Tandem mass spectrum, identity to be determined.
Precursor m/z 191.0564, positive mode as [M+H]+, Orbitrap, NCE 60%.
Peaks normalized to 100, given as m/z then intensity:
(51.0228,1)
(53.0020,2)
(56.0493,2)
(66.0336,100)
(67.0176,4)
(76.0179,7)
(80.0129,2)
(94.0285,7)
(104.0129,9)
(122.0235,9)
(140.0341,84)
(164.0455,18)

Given [M+H]+, one obtains M = 191.0564 - 1.0073 = 190.0491 Da.
Filtering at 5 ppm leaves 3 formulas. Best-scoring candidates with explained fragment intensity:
C8H6N4O2 +0.3 ppm, 66%
C8H14OS2 +2.7 ppm, 3%
C5H10ClF3N2 +3.5 ppm, 0%
For C8H6N4O2, m/z 104.0129 corresponds to C6H2NO+; C8H14OS2 offers no such fragment.
Most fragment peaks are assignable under C8H6N4O2, so it is kept (+0.3 ppm, RDBE 8).
My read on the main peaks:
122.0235 C6H4NO2+, loss of C2H3N3
104.0129 C6H2NO+, loss of C2H5N3O
94.0285 C5H4NO+, loss of C3H3N3O
76.0179 C5H2N+, loss of C3H5N3O2
Possible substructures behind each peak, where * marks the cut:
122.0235 *c1cc(C(=O)O)ccn1
104.0129 *C(=O)c1ccnc(*)c1
76.0179 *c1ccnc(*)c1
Pretty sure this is 2-(1H-1,2,4-triazol-1-yl)pyridine-4-carboxylic acid, C8H6N4O2, SMILES O=C(O)c1ccnc(-n2cncn2)c1.
Be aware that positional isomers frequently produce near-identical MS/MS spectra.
